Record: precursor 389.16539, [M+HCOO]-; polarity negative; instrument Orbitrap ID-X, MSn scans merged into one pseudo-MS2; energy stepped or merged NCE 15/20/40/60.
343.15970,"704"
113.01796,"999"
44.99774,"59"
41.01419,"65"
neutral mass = 344.1671
formula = C18H24N4OS
fragments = 343.15970 C18H23N4OS-; 113.01796 C4H5N2S-; 41.01419 CHN2-
neutral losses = CH2O2 (formic acid from the adduct) to 343.15970
groups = tertiary amine, urea, benzene ring, piperidine, thiazole
smiles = Cc1cnc(NC(=O)NC2CCN(CCc3ccccc3)CC2)s1
